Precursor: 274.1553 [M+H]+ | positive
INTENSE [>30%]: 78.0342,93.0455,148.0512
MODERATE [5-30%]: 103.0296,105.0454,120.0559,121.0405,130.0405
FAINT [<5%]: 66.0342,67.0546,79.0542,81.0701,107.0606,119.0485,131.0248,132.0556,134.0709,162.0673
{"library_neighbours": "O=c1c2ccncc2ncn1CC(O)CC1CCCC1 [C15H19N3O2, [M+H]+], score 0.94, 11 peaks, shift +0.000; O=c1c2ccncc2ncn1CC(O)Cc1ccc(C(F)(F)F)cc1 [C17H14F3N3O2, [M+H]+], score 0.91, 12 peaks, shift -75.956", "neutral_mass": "273.1477", "candidate_formulas": "C15H19N3O2 (+1.1 ppm), C12H23ClF3N (+3.3 ppm), C10H20ClN7 (+4.2 ppm), C13H24NO3P (-5.0 ppm), C14H24ClNO2 (-5.6 ppm); 12 CHNOPSFCl formulas within 10 ppm", "formula": "C15H19N3O2", "fragments": "162.0673 C8H8N3O+, 148.0512 C7H6N3O+, 130.0405 C7H4N3+, 120.0559 C6H6N3+", "groups": "alcohol, pyridine, pyrimidine", "smiles": "CC1CCC(O)(Cn2cnc3cnccc3c2=O)CC1", "instrument": "Bruker timsTOF Pro 2", "collision_energy": "60 eV", "ccs": "167.8"}
